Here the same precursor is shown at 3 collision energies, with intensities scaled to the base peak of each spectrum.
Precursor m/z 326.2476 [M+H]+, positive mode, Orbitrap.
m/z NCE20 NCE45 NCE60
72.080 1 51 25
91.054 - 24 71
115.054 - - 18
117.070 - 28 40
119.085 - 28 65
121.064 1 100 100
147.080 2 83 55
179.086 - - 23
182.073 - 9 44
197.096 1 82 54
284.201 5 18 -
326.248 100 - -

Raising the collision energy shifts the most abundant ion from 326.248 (C22H32NO+) to 121.064 (C8H9O+).
Fragments	284.201 C19H26NO+; 197.096 C14H13O+; 182.073 C13H10O+; 179.086 C14H11+; 147.080 C10H11O+; 121.064 C8H9O+; 119.085 C9H11+; 117.070 C9H9+
Formula	C22H31NO
Class	Benzene and substituted derivatives / Diphenylmethanes
Smiles	Cc1ccc(O)c(C(CCN(C(C)C)C(C)C)c2ccccc2)c1
Name	tolterodine
